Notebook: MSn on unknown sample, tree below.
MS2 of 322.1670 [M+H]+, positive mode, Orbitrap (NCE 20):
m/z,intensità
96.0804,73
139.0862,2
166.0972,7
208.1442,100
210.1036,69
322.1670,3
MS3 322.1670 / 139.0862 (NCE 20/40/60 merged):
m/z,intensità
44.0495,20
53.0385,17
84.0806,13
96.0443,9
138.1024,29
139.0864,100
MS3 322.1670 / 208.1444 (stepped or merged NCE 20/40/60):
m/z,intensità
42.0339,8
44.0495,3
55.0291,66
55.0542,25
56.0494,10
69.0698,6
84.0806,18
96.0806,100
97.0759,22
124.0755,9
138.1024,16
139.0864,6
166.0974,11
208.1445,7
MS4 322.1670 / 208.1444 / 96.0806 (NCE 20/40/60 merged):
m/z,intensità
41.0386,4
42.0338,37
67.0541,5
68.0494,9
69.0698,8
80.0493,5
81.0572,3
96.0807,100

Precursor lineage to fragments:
C15H21FN5O2+, minus C8H10FN3O gives C7H11N2O+
C15H21FN5O2+, minus C4H3FN2O gives C11H18N3O+, minus C5H8N2O gives C6H10N+
Empirical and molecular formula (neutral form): C15H20FN5O2. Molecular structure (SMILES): CC(C)c1noc(CN2CCC(Oc3ncc(F)cn3)CC2)n1.
